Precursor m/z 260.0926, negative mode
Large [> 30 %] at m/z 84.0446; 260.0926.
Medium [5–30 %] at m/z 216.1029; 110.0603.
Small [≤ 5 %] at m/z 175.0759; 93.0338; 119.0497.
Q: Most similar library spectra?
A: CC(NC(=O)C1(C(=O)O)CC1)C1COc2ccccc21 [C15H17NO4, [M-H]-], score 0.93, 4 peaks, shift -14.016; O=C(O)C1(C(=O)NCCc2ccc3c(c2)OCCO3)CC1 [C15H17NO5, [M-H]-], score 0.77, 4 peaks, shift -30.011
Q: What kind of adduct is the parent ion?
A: [M-H]-
Q: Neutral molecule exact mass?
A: 261.1001
Q: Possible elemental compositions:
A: C14H15NO4 (-0.9 ppm), C6H17ClFN5O3 (-2.0 ppm), C9H15F4NO3 (+4.1 ppm), C11H16FNO5 (-5.3 ppm); 18 CHNOPSFCl formulas within 10 ppm
Q: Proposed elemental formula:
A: C14H15NO4
Q: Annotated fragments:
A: 216.1029 C13H14NO2-; 110.0603 C6H8NO-; 84.0446 C4H6NO-
Q: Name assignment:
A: 1-[(3,4-dihydro-2H-1-benzopyran-3-yl)carbamoyl]cyclopropane-1-carboxylic acid
Q: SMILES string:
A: O=C(O)C1(C(=O)NC2COc3ccccc3C2)CC1
Q: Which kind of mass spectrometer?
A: Bruker timsTOF Pro 2
Q: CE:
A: 20 eV
Q: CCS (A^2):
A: 174.3
